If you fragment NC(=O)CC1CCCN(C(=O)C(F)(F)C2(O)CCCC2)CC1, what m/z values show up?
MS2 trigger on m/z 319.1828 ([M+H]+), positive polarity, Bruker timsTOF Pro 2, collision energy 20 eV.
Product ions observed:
intense (> 30 %) at m/z 140.107 [C8H14NO+] 261.160 [C15H21N2O2+] 281.166 [C15H22FN2O2+] 282.155 [C15H20F2N2O+] 302.158 [C15H22F2NO3+] 319.183 [C15H25F2N2O3+].
moderate (5–30 %) at m/z 125.040 [C7H6FO+] 244.134 264.140 [C15H19FNO2+] 283.154 284.146 [C15H20F2NO2+] 301.173 [C15H23F2N2O2+].
